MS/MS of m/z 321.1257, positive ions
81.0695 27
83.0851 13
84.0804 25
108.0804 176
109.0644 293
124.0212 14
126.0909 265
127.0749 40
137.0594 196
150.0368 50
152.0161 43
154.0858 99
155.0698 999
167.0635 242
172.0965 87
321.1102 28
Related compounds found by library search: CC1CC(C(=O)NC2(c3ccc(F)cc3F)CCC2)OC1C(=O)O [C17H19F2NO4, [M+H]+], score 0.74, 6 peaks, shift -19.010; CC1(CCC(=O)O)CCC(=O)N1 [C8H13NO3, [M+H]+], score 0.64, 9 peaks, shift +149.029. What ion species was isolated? [M+H]+. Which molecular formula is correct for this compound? C16H20N2O3S. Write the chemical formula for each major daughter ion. 172.0965 C8H14NO3+, 167.0635 C8H11N2S+, 155.0698 C8H11O3+, 154.0858 C8H12NO2+, 137.0594 C8H9O2+, 126.0909 C7H12NO+, 109.0644 C7H9O+, 108.0804 C7H10N+. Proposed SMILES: Cc1cccc(NC(=S)NC(=O)CC2CC(C)(C)OC2=O)c1. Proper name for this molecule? N-[(5,5-dimethyl-2-oxotetrahydrofuran-3-yl)acetyl]-N'-(3-methylphenyl)thiourea. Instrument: Orbitrap ID-X. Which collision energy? NCE 30.
